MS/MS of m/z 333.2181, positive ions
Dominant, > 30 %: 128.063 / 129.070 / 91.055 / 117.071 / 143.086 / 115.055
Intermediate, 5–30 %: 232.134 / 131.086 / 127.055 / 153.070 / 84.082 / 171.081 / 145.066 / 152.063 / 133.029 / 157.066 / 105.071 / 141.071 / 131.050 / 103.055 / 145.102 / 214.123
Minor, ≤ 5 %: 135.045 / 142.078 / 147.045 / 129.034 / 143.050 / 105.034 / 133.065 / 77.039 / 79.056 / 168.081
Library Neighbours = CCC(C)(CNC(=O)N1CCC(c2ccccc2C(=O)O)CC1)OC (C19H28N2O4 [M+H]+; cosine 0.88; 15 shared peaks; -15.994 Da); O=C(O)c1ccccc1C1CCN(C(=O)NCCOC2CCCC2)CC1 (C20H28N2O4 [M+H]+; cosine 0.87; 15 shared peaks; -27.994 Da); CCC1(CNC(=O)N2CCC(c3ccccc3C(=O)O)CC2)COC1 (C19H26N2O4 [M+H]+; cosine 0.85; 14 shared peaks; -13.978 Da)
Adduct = [M+H]+
Formula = C19H28N2O3
Fragments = 129.070 C10H9+, 128.063 C10H8+, 91.055 C7H7+
Smiles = CCN(CC)C(=O)C(C)N1CCC(c2ccccc2C(=O)O)CC1
Instrument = Bruker timsTOF Pro 2
Collision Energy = 60 eV
Ccs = 183.6
